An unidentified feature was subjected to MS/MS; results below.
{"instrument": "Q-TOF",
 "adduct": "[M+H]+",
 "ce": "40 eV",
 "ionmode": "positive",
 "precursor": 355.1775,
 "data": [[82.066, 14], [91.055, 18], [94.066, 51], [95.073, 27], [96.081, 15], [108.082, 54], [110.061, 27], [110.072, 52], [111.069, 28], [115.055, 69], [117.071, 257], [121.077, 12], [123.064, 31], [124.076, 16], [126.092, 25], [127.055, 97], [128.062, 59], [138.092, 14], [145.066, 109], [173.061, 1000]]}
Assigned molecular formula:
C19H22N4O3
SMILES:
CCc1c(C(=O)N2CC(OC)C(c3cn(C)nn3)C2)oc2ccccc12
